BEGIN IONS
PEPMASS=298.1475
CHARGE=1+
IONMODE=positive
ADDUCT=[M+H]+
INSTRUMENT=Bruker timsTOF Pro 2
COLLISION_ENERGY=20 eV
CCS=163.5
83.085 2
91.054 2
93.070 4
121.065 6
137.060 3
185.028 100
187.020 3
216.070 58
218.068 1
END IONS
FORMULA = C15H23NO3S
SMILES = c1(S(=O)(=O)N(C)C2CCCCC2)cc(C)ccc1OC
